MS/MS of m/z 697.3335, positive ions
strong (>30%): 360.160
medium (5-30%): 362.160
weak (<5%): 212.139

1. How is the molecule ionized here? [2M+Na]+
2. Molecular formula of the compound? C18H27NO3S
3. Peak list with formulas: 360.160 C18H27NNaO3S+
4. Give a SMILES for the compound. CC(C)S(=O)(=O)CC(=O)NC1CCCCC1Cc1ccccc1
5. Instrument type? Bruker timsTOF Pro 2
6. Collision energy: 20/40/60 eV combined
7. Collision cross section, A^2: 262.8
